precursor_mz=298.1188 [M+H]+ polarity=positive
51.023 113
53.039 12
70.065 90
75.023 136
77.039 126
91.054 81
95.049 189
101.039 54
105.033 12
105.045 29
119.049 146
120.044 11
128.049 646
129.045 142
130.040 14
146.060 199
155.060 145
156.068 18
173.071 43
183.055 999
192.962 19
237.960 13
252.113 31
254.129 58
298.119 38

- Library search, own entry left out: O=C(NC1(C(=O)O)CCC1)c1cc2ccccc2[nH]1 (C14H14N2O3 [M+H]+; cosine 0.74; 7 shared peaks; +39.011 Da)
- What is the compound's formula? C16H15N3O3
- Report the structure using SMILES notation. O=C(O)C1CCCN1C(=O)c1ccc(-c2cncnc2)cc1
- Which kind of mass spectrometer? Orbitrap ID-X, MSn scans merged into one pseudo-MS2
- Collision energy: stepped or merged NCE 20/30/40/60
